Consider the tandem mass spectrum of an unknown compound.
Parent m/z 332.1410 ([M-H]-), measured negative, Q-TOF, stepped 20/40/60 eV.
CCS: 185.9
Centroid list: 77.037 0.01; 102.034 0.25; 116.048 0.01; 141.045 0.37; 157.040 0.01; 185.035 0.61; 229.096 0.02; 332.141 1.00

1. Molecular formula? C20H19N3O2
2. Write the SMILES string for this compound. c1ccccc1C1CCCN1C(=O)CNC(=O)c1ccc(C#N)cc1
